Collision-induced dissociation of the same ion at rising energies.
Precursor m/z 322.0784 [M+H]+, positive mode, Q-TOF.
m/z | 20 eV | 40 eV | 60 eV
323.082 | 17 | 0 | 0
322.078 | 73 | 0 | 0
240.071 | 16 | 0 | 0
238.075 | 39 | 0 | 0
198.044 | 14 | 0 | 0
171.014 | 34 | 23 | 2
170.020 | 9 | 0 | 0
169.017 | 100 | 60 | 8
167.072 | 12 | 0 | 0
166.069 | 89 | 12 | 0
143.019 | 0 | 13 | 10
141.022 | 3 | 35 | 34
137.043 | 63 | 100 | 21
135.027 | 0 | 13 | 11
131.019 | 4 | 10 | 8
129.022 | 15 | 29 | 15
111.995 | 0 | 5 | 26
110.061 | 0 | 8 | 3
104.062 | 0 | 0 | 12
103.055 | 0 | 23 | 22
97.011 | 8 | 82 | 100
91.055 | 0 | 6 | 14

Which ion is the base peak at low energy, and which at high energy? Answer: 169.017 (C7H6ClN2O+) and 97.011 (C5H5S+), respectively.
- Identify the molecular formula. C15H16ClN3OS
- Which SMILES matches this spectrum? O=C(CN1CCCC1c1cccs1)Nc1ccc(Cl)cn1
